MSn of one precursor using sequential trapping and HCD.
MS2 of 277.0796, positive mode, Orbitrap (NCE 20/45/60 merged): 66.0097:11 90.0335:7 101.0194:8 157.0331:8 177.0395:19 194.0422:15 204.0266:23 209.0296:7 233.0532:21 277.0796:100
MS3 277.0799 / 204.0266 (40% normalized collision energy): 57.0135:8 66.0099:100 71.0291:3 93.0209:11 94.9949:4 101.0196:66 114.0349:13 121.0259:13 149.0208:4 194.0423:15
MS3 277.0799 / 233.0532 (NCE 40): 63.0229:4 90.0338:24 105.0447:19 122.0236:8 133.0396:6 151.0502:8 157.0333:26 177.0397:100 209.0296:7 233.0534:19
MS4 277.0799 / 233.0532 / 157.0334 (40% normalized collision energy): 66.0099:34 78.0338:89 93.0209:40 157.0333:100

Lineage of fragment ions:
C11H12F3N2O3+, minus C3H7NO gives C8H5F3NO2+
C11H12F3N2O3+, minus C2H4O gives C9H8F3N2O2+, minus C2H3FNO gives C7H5F2NO+
Q: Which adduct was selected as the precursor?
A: [M+H]+
Q: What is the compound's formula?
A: C11H11F3N2O3
Q: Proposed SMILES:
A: C(Oc1cc(C(=O)N2CC(O)C2)ccn1)C(F)(F)F
